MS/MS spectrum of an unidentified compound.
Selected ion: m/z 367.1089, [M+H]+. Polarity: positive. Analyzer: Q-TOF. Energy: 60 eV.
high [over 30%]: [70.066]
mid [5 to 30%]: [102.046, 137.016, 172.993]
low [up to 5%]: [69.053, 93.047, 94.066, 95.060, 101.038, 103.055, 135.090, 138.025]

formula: C17H20Cl2N4O
name: N-[(1R)-1-(2,4-dichlorophenyl)ethyl]-2-(1-methyl-1H-pyrazol-4-yl)pyrrolidine-1-carboxamide
smiles: CC(NC(=O)N1CCCC1c1cnn(C)c1)c1ccc(Cl)cc1Cl
